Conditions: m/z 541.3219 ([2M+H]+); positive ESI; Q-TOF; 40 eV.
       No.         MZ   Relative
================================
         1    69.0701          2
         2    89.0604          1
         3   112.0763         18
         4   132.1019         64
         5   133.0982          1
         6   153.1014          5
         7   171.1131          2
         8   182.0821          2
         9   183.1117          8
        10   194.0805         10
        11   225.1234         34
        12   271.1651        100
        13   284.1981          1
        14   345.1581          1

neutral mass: 270.1580
formula: C13H22N2O4
fragments: 271.1651 C13H23N2O4+, 225.1234 C11H17N2O3+, 132.1019 C6H14NO2+
smiles: CCOC(=O)CCN(C)C(=O)C1CCCCC(=O)N1
